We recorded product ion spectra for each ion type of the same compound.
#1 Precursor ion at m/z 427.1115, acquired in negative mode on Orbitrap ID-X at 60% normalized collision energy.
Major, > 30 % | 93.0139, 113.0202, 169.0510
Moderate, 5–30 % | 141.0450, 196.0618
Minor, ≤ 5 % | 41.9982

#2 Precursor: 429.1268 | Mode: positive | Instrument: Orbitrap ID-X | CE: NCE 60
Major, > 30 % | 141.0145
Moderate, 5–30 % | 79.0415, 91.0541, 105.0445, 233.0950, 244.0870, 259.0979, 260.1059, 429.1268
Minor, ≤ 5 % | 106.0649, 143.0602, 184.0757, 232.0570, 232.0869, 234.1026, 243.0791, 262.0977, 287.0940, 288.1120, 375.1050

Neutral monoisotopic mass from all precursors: 428.1188 from 427.1115 as [M-H]-, 428.1195 from 429.1268 as [M+H]+.
Question: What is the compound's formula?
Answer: C23H14F2N6O
Question: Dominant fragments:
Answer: from the [M-H]- precursor, 196.0618 C10H6N5-, 113.0202 C6H3F2-, 93.0139 C6H2F-
Question: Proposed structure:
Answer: O=C(Nc1cccc(-c2ccc3nnc(-c4ccncc4)n3n2)c1)c1c(F)cccc1F
